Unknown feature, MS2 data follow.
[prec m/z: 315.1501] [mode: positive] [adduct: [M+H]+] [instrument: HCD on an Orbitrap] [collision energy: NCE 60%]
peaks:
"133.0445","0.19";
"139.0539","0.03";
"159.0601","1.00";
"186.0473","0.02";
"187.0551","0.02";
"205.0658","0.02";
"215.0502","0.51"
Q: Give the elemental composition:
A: C18H19FN2O2
Q: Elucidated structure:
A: O=C(c1ccc(Oc2ccc(F)cc2)cc1)N1CCCNCC1
